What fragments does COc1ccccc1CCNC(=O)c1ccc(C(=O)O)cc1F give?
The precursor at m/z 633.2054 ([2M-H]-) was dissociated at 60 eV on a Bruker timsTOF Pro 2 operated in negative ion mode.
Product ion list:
+++ (>30%): m/z 117.022 [C7H3NO-]	252.104
++ (5-30%): m/z 95.030 [C6H4F-]	118.067	121.066 [C8H9O-]	132.045 [C8H6NO-]
+ (<5%): m/z 116.051	144.045 [C9H6NO-]
CCS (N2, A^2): 254.0
